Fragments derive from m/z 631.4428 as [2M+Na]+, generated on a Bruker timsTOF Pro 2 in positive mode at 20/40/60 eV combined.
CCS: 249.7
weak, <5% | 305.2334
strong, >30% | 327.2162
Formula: C17H28N4O
